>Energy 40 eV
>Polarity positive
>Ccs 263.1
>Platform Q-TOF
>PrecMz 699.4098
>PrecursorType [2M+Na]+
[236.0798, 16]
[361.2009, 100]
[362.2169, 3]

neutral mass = 338.2107
formula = C20H26N4O
fragments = 361.2009 C20H26N4NaO+; 236.0798 C12H11N3NaO+
rdbe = 10
smiles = O=C(NCc1nccn1Cc1ccccc1)N(C1CCCC1)C1CC1
